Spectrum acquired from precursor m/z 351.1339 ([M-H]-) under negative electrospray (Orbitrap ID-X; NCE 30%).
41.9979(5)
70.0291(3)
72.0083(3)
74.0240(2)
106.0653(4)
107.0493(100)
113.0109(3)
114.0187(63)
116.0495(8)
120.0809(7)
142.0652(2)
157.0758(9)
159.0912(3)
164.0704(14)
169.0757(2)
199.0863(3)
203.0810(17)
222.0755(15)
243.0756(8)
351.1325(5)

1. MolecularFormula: C20H20N2O4
2. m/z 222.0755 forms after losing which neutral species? C9H7N
3. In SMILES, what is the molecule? Cc1ccccc1OCC(=O)NC(Cc1c[nH]c2ccccc12)C(=O)O
